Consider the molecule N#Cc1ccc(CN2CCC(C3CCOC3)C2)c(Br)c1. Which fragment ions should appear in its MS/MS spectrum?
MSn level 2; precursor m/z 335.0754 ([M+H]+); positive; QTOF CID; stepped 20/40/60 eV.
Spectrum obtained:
88.0314:2  114.0350:9(C8H4N+)  115.0421:34(C8H5N+)  140.1079:5(C8H14NO+)  193.9602:97(C8H5BrN+)  335.0758:100(C16H20BrN2O+)
